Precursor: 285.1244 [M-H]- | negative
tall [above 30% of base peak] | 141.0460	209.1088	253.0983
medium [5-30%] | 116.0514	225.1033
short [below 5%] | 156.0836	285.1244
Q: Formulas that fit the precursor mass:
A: C16H18N2O3 (-0.2 ppm), C13H22ClF3O (+1.9 ppm), C10H19N6O2P (+3.4 ppm), C13H25ClF2S (-5.9 ppm); 31 CHNOPSFCl formulas within 10 ppm
Q: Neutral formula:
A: C16H18N2O3
Q: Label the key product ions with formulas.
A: 253.0983 C15H13N2O2-; 225.1033 C14H13N2O-; 209.1088 C14H13N2-; 141.0460 C9H5N2-; 116.0514 C8H6N-
Q: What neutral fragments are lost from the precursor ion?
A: CH4O (methanol) to 253.0983
Q: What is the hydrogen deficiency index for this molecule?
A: 9
Q: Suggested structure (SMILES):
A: COC(=O)C1(NC(=O)c2cccc3cc[nH]c23)CCCC1
Q: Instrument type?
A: Bruker timsTOF Pro 2
Q: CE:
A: 20 eV
Q: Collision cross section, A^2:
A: 168.6
